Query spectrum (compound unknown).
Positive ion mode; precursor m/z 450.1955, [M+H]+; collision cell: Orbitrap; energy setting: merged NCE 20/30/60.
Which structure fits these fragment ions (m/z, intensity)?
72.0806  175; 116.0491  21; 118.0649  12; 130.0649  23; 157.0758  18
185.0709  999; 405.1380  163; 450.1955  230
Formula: C24H27N5O2S
Smiles: COc1ccc(C)c2sc(N(CCN(C)C)C(=O)c3cnn(-c4ccccc4)c3C)nc12
